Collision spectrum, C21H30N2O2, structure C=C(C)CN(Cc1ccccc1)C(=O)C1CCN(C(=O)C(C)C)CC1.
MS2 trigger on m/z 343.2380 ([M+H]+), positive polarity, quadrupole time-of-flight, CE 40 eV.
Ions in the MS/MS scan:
- tall: 91.0547, 112.0762
- medium: 82.0660, 84.0816, 145.1019, 162.1283
- short: 94.0657, 164.1079, 181.1340, 273.1974
